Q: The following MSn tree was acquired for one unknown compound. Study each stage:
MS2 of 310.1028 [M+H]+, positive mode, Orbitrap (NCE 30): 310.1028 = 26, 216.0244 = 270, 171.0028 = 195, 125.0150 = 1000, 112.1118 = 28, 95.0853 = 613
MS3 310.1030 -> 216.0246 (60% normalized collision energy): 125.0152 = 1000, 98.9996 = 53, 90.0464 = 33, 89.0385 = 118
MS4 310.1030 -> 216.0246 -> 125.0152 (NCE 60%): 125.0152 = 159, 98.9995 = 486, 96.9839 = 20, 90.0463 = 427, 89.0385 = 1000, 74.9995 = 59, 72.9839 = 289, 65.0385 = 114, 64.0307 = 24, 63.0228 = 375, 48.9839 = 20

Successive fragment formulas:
C16H21ClNOS+ -(C7H10)-> C9H11ClNOS+ -(C2H5NOS)-> C7H6Cl+
Q: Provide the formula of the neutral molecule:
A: C16H20ClNOS
Q: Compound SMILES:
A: C12CCC(C1)CC2NC(=O)CSCc1ccccc1Cl
